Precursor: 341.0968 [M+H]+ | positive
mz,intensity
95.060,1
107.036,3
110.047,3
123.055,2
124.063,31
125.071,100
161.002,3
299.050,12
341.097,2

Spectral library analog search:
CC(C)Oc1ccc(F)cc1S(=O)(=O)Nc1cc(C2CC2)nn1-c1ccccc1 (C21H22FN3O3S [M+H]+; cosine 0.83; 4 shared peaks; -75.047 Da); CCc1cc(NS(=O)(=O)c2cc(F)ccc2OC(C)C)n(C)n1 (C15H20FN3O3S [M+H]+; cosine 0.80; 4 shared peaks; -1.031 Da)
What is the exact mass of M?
340.0893
What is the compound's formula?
C15H17FN2O4S
Ion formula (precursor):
C15H18FN2O4S+
Label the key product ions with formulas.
299.050 C12H12FN2O4S+, 125.071 C6H9N2O+, 124.063 C6H8N2O+
What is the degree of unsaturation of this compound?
8
Moieties:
methoxy; sulfonamide; benzene ring; pyridine; aryl fluoride
Which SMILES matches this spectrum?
CC(C)Oc1ccc(F)cc1S(=O)(=O)Nc1cccnc1OC
Which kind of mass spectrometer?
Orbitrap ID-X
Collision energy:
NCE 30
